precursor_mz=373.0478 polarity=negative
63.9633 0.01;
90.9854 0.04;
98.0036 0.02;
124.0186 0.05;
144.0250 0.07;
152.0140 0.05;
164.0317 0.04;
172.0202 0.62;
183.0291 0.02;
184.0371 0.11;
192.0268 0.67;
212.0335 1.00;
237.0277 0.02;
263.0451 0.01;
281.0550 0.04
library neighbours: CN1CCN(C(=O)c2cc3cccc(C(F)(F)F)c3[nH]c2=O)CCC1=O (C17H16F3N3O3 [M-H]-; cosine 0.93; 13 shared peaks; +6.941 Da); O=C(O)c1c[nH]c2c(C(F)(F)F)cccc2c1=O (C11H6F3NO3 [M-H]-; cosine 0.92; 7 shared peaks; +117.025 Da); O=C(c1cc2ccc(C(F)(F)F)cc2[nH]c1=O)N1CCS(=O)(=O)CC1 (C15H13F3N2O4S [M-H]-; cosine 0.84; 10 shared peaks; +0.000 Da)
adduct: [M-H]-
neutral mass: 374.0548
candidate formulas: C15H13F3N2O4S (+0.7 ppm), C26H8F2O (+2.0 ppm), C9H17F2N6O2PS2 (-2.5 ppm), C14H11FN8S2 (+5.0 ppm), C9H15F5N2O6S (-5.4 ppm); 180 CHNOPSFCl formulas within 10 ppm
formula: C15H13F3N2O4S
fragments: 212.0335 C10H5F3NO-; 192.0268 C10H4F2NO-; 184.0371 C9H5F3N-; 172.0202 C10H3FNO-; 164.0317 C9H4F2N-; 152.0140 C10H2NO-; 124.0186 C9H2N-; 90.9854 C2H3O2S-
smiles: O=C(c1cc2cccc(C(F)(F)F)c2[nH]c1=O)N1CCS(=O)(=O)CC1
instrument: Bruker timsTOF Pro 2
collision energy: 60 eV
ccs: 177.8
